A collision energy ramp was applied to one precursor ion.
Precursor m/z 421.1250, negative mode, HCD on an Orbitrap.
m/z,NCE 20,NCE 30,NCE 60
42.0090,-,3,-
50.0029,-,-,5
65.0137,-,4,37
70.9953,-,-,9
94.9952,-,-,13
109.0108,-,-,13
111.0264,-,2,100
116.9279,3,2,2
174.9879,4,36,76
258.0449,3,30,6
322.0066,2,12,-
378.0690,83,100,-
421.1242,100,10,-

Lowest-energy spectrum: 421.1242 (C20H25N2O4S2-) on top. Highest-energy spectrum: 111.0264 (C6H7S-) on top.
- Which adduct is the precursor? [M-H]-
- Identify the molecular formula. C20H26N2O4S2
- Canonical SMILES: CCCN1C(=O)C(C)(C)COc2ccc(NS(=O)(=O)c3ccc(CC)s3)cc21
